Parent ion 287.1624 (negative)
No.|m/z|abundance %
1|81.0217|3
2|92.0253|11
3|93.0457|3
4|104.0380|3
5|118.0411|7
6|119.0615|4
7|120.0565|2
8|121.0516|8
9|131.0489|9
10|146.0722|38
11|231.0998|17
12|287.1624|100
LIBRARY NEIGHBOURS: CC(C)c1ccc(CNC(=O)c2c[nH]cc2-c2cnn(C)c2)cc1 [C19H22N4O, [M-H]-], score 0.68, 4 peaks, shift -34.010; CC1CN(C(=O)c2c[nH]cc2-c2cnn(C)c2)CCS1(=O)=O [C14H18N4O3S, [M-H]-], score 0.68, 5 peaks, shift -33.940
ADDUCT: [M-H]-
NEUTRAL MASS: 288.1699
CANDIDATE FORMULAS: C14H20N6O (-0.6 ppm), C14H28N2S2 (+1.0 ppm), C16H23F3O (-1.5 ppm), C19H22F2 (+2.5 ppm), C9H20F4N6 (+3.9 ppm); 7 CHNOPSFCl formulas within 5 ppm
FORMULA: C14H20N6O
FRAGMENTS: 231.0998 C10H11N6O-, 121.0516 C5H5N4-
SMILES: CN(C(=O)c1n[nH]nc1-c1ccnn1C)C1CC(C)(C)C1
INSTRUMENT: Orbitrap ID-X, MSn scans merged into one pseudo-MS2
COLLISION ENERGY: NCE 20/40/45/60 merged
